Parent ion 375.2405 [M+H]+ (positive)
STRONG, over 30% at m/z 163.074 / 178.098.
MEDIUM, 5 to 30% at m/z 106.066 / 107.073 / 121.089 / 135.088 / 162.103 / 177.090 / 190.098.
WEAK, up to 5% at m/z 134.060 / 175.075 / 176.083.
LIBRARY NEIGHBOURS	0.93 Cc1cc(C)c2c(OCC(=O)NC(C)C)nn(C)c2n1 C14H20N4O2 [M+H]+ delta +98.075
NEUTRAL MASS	374.2318
FORMULA	C20H30N4O3
SMILES	Cc1cc(C)c2c(OCC(=O)NCC(C)(O)C3CCCCC3)nn(C)c2n1
INSTRUMENT	Bruker timsTOF Pro 2
COLLISION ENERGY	60 eV
